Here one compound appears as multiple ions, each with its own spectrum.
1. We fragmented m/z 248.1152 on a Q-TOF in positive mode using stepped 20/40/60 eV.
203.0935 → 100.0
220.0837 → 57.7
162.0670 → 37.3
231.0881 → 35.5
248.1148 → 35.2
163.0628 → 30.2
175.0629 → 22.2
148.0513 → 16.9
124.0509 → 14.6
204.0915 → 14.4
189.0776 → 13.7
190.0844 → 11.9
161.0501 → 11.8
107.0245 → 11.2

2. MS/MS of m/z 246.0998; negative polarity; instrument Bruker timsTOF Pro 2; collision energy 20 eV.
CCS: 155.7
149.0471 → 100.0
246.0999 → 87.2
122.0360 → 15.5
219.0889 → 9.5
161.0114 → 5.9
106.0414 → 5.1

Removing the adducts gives 247.1079 from 248.1152 as [M+H]+, 247.1071 from 246.0998 as [M-H]-.
Which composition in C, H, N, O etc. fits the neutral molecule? C11H13N5O2. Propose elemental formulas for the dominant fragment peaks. from the [M-H]- precursor, 219.0889 C10H11N4O2-, 149.0471 C6H5N4O-, 122.0360 C5H4N3O-, 106.0414 C5H4N3-. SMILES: Cc1noc2ncnc(N(CC(N)=O)C3CC3)c12.
